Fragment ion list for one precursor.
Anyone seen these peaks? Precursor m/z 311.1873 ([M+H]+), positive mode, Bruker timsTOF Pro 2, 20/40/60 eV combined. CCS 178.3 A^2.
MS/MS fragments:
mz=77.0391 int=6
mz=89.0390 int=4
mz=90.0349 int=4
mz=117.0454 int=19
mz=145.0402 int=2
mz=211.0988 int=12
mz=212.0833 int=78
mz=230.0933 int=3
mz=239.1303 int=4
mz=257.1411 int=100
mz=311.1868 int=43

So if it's [M+H]+, the molecule itself is 311.1873 - 1.0073 = 310.1800 Da.
The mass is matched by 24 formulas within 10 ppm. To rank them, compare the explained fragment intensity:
C18H22N4O +2.1 ppm, 99%
C8H20F2N10O +3.4 ppm, 85%
C10H26N6O3S +4.2 ppm, 84%
C10H24ClFN8 +1.2 ppm, 78%
The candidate C18H22N4O wins on explained fragment intensity; error +2.1 ppm, RDBE 10.
With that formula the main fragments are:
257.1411 C14H17N4O+, loss of C4H6
239.1303 C14H15N4+, loss of C4H8O
212.0833 C12H10N3O+, loss of C6H13N
211.0988 C12H11N4+, loss of C6H12O
77.0391 C6H5+, loss of C12H18N4O; phenyl
Substructure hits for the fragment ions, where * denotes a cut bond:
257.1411 *N(CC)C(=O)c1nc(C2CC2)n(-c2ccccc2)n1
212.0833 *C(=O)c1nc(C2CC2)n(-c2ccccc2)n1
77.0391 *c1ccccc1
It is 5-cyclopropyl-N-(cyclopropylmethyl)-N-ethyl-1-phenyl-1H-1,2,4-triazole-3-carboxamide, C18H22N4O; SMILES string CCN(CC1CC1)C(=O)c1nc(C2CC2)n(-c2ccccc2)n1.
